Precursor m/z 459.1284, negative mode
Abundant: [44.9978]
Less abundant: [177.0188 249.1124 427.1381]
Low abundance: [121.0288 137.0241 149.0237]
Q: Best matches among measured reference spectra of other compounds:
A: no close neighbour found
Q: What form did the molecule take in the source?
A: [M+HCOO]-
Q: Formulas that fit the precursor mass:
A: C15H19FN6O7 (+0.7 ppm), C22H22O8 (-3.1 ppm), C18H18N6O6 (+3.4 ppm); 98 CHNOPSFCl formulas within 5 ppm
Q: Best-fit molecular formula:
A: C22H22O8
Q: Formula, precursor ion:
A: C23H23O10-
Q: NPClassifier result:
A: Shikimates and Phenylpropanoids; Lignans
Q: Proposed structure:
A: C1(c2cc(OC)c(OC)c(OC)c2)c2cc3c(cc2C(O)C2COC(=O)C12)OCO3
Q: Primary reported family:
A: Berberidaceae
Q: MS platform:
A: Orbitrap ID-X
Q: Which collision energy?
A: stepped or merged NCE 15/20/60
